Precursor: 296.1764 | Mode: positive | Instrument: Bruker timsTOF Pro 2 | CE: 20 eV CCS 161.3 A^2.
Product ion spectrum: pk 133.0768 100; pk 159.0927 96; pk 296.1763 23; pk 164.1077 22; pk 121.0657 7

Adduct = [M+H]+
Formula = C18H21N3O
Fragments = 164.1077 C10H14NO+; 159.0927 C10H11N2+; 133.0768 C8H9N2+; 121.0657 C8H9O+
Rdbe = 10
Smiles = CC(NCc1cccc(CO)c1)c1nc2ccccc2n1C
